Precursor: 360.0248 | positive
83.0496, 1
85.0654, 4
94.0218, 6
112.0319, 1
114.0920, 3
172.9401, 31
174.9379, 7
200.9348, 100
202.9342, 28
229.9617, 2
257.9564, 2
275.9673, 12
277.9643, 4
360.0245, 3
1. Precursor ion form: [M+H]+
2. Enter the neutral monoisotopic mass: 359.0168
3. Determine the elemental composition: C14H15BrFNO4
4. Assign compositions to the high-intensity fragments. 275.9673 C9H8BrFNO3+; 200.9348 C7H3BrFO+; 172.9401 C6H3BrF+; 114.0920 C6H12NO+; 94.0218 C6H3F+; 85.0654 C5H9O+
5. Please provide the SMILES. O=C(O)CN(C(=O)c1cc(F)ccc1Br)C1CCOCC1
6. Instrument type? Bruker timsTOF Pro 2
7. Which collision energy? stepped 20/40/60 eV
8. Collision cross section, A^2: 164.9
